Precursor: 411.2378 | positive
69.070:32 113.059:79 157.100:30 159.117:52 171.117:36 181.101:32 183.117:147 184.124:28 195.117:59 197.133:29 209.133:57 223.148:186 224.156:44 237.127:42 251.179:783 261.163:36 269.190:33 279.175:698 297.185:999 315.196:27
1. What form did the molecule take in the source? [M+H]+
2. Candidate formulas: C22H34O7 (+0.2 ppm), C13H28F2N10O3 (-2.1 ppm), C11H27F5N10O (+3.8 ppm), C16H30N10OS (-4.8 ppm); 36 CHNOPSFCl formulas within 5 ppm
3. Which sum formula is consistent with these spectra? C22H34O7
4. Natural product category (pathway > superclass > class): Terpenoids / Diterpenoids
5. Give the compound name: Rhodojaponin II
6. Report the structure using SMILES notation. CC(=O)OC1CC23CC(C)(O)C(CCC2C(C)(O)C2C4OC4C(C)(C)C12O)C3O
7. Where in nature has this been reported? Rhododendron molle, Rhododendron japonicum, Rhododendron simsii, Rhododendron luteum, among others
8. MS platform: Orbitrap ID-X
9. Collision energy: NCE 30%
